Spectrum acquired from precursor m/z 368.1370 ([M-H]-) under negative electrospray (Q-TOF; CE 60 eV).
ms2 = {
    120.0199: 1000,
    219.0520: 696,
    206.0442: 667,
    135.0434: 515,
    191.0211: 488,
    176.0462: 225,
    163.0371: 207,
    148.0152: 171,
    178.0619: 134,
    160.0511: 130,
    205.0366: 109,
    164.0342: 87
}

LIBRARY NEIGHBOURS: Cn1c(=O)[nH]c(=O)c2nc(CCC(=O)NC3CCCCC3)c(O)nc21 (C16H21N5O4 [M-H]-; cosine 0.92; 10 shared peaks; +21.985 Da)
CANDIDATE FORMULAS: C18H19N5O4 (+1.6 ppm), C19H15N9 (-2.1 ppm), C17H22F2N3O2P (+6.8 ppm); 76 CHNOPSFCl formulas within 10 ppm
FORMULA: C18H19N5O4
FRAGMENTS: 219.0520 C9H7N4O3-, 205.0366 C8H5N4O3-, 191.0211 C7H3N4O3-, 176.0462 C8H6N3O2-
SMILES: Cc1cccc(C)c1NC(=O)CCc1nc2c(=O)[nH]c(=O)n(C)c2nc1O
